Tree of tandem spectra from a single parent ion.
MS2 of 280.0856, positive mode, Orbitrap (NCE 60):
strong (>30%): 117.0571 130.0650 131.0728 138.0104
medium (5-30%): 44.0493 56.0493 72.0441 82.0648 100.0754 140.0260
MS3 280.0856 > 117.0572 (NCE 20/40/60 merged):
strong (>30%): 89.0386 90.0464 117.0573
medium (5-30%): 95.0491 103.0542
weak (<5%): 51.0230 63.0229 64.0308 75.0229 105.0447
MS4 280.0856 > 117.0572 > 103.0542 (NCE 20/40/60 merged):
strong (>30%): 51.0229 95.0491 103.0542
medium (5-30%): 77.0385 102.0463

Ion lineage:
C13H15ClN3O2+ -(C5H8ClN2O2)-> C8H7N+ -(N)-> C8H7+
{"adduct": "[M+H]+", "formula": "C13H14ClN3O2", "class": "Halobenzenes", "smiles": "O=C1N=C(N2CCOCC2)CN1c1ccc(Cl)cc1", "name": "Imepitoin"}
